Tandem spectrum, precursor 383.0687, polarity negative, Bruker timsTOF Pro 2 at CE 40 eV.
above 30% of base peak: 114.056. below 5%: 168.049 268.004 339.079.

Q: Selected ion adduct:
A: [M-H]-
Q: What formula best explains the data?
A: C17H15F3N2O3S
Q: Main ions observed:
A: 114.056 C5H8NO2-
Q: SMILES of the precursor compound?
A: C1(C(=O)O)CCCN1C(=O)Cc1csc(-c2cccc(C(F)(F)F)c2)n1
